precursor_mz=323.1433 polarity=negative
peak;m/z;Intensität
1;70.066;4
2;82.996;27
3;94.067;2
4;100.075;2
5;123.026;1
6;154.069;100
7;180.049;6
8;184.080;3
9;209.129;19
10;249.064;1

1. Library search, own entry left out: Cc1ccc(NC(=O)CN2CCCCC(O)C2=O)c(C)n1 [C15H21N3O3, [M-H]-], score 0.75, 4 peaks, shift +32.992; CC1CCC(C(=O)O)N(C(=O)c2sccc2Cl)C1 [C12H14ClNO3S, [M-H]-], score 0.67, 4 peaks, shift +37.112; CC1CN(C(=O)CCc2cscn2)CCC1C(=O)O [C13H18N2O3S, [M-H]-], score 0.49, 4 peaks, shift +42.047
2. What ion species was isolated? [M-H]-
3. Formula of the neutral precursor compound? C16H24N2O3S
4. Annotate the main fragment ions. 209.129 C11H17N2O2-, 180.049 C9H10NOS-, 154.069 C8H12NS-, 82.996 C4H3S-, 70.066 C4H8N-
5. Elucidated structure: CC(C)(CO)C(NC(=O)NC1CC2CCC1O2)c1cccs1
6. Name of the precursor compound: 1-[3-hydroxy-2,2-dimethyl-1-(thiophen-2-yl)propyl]-3-[(1S,2R,4R)-7-oxabicyclo[2.2.1]heptan-2-yl]urea
7. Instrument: Bruker timsTOF Pro 2
8. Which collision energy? 40 eV
9. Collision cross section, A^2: 177.2
